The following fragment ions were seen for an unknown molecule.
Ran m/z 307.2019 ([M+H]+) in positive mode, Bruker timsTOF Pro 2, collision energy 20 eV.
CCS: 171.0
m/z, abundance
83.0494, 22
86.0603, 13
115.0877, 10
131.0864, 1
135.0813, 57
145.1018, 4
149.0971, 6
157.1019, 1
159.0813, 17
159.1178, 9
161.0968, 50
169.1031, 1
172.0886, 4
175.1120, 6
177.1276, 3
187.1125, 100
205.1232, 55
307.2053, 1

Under [M+H]+, neutral M equals 307.2019 - 1.0073 = 306.1946 Da.
Of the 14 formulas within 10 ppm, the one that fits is C17H26N2O3 (+0.9 ppm, RDBE 6).
Proposed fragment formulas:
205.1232 C13H17O2+, loss of C4H10N2O
187.1125 C13H15O+, loss of C4H12N2O2
161.0968 C11H13O+, loss of C6H14N2O2
135.0813 C9H11O+, loss of C8H16N2O2
83.0494 C5H7O+, loss of C12H20N2O2
Cleaved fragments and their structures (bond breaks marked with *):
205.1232 *Cc1ccc(C)cc1OCC1CCOC1
135.0813 *COc1cc(C)ccc1C*
83.0494 *CC1CCOC1
Structure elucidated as CCN(C)C(=O)NCc1ccc(C)cc1OCC1CCOC1; its formula is C17H26N2O3.
